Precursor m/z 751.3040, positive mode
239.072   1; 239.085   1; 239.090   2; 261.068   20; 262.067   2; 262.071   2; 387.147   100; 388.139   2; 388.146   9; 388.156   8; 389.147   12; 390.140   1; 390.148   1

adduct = [2M+Na]+
neutral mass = 364.1569
formula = C17H24N4O3S
precursor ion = C34H48N8NaO6S2+
rdbe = 8
smiles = CCCCc1noc(CN2CCc3ccc(S(=O)(=O)NCC)cc32)n1
instrument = Bruker timsTOF Pro 2
collision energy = 40 eV
ccs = 261.0
